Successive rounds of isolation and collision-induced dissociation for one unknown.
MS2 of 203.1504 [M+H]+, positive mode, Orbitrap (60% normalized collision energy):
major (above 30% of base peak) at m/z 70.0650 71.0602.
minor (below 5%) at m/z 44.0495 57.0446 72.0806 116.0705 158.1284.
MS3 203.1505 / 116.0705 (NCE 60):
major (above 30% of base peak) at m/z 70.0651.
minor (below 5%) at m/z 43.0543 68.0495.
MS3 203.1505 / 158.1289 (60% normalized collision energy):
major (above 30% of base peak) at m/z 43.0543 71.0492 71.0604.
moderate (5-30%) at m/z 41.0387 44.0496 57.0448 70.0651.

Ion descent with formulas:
C8H19N4O2+, minus C3H9N3 gives C5H10NO2+
C8H19N4O2+, minus CH3NO gives C7H16N3O+
Formula: C8H18N4O2
Name: Symmetric dimethylarginine
Smiles: CN=C(NC)NCCCC(N)C(=O)O
